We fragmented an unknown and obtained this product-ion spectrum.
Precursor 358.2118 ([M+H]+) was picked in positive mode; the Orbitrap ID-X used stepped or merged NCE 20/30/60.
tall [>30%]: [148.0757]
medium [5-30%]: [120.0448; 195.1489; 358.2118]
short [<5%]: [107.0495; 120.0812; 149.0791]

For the [M+H]+ case the neutral comes to 358.2118 - 1.0073 = 357.2045 Da.
Mass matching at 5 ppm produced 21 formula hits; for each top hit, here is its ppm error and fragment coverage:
C15H28ClN7O +0.4 ppm, 99%
C14H28N7O2P +0.9 ppm, 99%
C20H27N3O3 -2.0 ppm, 100%
C13H24FN9O2 +2.3 ppm, 99%
Candidate C20H27N3O3 preferred (-2.0 ppm, RDBE 9); candidates such as C15H28ClN7O achieve the same coverage only with more heteroatom kinds.
Explained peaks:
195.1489 C11H19N2O+, loss of C9H9NO2
148.0757 C9H10NO+, loss of C11H18N2O2
120.0448 C7H6NO+, loss of C13H22N2O2
Which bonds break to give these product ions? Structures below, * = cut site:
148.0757 *CN1CCOc2ccccc21
Final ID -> C1CCN(C(=O)C2CCN(C(=O)CN3CCOc4ccccc43)CC2)C1 | C20H27N3O3
